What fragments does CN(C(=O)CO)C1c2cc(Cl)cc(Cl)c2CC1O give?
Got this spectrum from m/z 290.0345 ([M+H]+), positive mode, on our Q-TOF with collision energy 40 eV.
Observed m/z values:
    (72.044;11)
    (90.055;21)
    (131.049;44)
    (137.015;12)
    (166.019;100)
    (179.049;9)
    (182.977;6)
    (200.987;7)
    (214.018;8)
CCS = 164.8
